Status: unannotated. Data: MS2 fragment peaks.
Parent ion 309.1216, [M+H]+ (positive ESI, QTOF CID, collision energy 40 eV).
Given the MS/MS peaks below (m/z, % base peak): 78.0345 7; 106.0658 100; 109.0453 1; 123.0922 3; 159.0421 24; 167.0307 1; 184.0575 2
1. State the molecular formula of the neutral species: C16H15F3N2O
2. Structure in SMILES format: CC(NC(=O)Cc1cccc(C(F)(F)F)c1)c1ccccn1
